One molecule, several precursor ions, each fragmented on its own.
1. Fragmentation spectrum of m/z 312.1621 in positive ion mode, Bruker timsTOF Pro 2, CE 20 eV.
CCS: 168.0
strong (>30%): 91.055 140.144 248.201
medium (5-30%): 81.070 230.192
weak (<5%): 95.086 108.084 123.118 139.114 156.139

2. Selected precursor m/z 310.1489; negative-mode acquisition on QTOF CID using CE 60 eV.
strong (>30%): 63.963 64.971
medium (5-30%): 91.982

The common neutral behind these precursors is 311.1548 from 312.1621 as [M+H]+, 311.1562 from 310.1489 as [M-H]-.
{"formula": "C16H25NO3S", "fragments": "from the [M-H]- precursor, 91.982 CH2NO2S-, 64.971 HO2S-, 63.963 O2S-", "smiles": "O=S(=O)(Cc1ccccc1)NCC1(CCO)CCCCC1"}
